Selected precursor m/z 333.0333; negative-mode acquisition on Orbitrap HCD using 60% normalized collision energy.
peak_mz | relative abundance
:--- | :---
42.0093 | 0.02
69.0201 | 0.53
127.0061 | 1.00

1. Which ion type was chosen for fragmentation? [M-H]-
2. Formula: C13H11ClN6OS
3. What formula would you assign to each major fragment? 69.0201 CHN4-
4. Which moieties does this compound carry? amide, pyridine, thiophene, aryl chloride
5. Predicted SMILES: O=C(CC(c1ccsc1)n1cnnn1)Nc1ccc(Cl)cn1
